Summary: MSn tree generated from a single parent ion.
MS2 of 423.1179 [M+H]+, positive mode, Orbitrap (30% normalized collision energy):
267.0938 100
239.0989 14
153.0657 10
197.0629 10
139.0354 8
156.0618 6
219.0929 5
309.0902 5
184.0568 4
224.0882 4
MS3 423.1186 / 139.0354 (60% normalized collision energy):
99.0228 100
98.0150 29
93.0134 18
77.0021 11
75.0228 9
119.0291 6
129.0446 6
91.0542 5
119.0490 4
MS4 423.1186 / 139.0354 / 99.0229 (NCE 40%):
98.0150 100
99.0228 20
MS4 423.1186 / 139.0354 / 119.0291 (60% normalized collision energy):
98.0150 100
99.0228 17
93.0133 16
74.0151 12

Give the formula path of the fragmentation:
C20H21F2N2O4S+, minus C12H16N2O4S gives C8H5F2+, minus F2H2 gives C8H3+
C20H21F2N2O4S+, minus C12H16N2O4S gives C8H5F2+, minus FH gives C8H4F+
Q: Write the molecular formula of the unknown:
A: C20H20F2N2O4S
Q: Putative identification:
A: 5-(2,4-difluorophenyl)-5-methyl-3-[3-(4-methylbenzenesulfonyl)propyl]imidazolidine-2,4-dione
Q: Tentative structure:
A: Cc1ccc(S(=O)(=O)CCCN2C(=O)NC(C)(c3ccc(F)cc3F)C2=O)cc1
